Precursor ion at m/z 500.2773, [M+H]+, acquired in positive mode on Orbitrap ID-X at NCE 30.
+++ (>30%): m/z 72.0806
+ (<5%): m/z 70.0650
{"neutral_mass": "499.2696", "formula": "C28H33N7O2", "smiles": "C=CC(=O)Nc1cc(Nc2nccc(-c3cn(C)c4ccccc34)n2)c(OC)cc1N(C)CCN(C)C", "name": "osimertinib"}
